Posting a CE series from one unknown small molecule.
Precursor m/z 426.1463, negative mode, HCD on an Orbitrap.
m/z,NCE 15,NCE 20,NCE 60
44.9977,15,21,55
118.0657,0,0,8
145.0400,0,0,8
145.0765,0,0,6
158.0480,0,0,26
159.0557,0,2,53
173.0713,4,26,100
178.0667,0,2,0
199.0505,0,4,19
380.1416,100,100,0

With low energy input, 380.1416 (C21H19FN3O3-) is the prominent product ion; with high energy input, 173.0713 (C10H9N2O-) is.
Adduct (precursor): [M+HCOO]-. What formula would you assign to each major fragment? 380.1416 C21H19FN3O3-; 199.0505 C11H7N2O2-; 173.0713 C10H9N2O-; 159.0557 C9H7N2O-. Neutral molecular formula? C21H20FN3O3. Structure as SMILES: COc1cc2c(cc1F)CCC2NC(=O)Cn1c(C)nc2ccccc2c1=O.
